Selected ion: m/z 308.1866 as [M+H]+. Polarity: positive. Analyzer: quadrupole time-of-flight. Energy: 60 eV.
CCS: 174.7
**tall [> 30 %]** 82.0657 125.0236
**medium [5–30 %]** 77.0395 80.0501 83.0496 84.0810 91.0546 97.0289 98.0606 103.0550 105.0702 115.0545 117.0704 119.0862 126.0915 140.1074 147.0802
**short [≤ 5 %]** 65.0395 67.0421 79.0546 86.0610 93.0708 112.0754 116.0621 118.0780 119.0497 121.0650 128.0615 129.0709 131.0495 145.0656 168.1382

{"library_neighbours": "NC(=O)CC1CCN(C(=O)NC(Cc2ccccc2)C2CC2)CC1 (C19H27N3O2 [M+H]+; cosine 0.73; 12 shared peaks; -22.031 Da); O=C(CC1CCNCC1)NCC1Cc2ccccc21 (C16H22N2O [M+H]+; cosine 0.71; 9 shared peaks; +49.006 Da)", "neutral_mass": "307.1784", "candidate_formulas": "C17H25NO4 (+3.1 ppm), C15H22FN5O (-4.9 ppm), C18H26FNS (+7.6 ppm); 15 CHNOPSFCl formulas within 10 ppm", "formula": "C17H25NO4", "fragments": "125.0236 C6H5O3+, 91.0546 C7H7+, 82.0657 C5H8N+", "smiles": "CC(C)C(C)C(=O)N1CCC(Cc2occc2C(=O)O)CC1"}
